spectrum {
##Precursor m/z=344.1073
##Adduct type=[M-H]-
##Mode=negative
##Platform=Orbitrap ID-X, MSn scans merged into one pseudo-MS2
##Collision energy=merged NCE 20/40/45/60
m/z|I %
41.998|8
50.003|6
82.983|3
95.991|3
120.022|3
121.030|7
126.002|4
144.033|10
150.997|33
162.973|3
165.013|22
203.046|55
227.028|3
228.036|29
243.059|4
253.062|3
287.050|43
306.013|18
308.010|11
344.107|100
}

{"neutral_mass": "345.1147", "formula": "C17H19N3O3S", "fragments": "287.050 C14H11N2O3S-; 228.036 C12H8N2OS-; 150.997 C6H3N2OS-", "diagnostic_ions": "41.998 = cyanate", "rdbe": "10", "smiles": "O(C)C(=O)c1ccc(C(=O)Nc2nc3c(s2)CN(CC)CC3)cc1", "name": "METHYL 4-({5-ETHYL-4H,5H,6H,7H-[1,3]THIAZOLO[5,4-C]PYRIDIN-2-YL}CARBAMOYL)BENZOATE"}
